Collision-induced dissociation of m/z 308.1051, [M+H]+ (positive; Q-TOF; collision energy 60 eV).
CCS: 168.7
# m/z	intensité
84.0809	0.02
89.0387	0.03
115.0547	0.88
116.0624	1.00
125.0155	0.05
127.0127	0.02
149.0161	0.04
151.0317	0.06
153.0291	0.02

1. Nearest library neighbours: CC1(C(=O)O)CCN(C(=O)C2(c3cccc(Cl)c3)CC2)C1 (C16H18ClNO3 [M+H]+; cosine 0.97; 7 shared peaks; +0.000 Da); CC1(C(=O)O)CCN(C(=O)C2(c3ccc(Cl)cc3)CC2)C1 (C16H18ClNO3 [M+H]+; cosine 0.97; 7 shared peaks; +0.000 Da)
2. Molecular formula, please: C16H18ClNO3
3. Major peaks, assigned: 151.0317 C9H8Cl+, 116.0624 C9H8+, 115.0547 C9H7+
4. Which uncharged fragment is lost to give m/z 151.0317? C7H11NO3
5. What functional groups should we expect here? carboxylic acid; amide; benzene ring; piperidine; aryl chloride
6. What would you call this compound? 1-[1-(4-chlorophenyl)cyclopropanecarbonyl]piperidine-3-carboxylic acid
7. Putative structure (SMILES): O=C(O)C1CCCN(C(=O)C2(c3ccc(Cl)cc3)CC2)C1
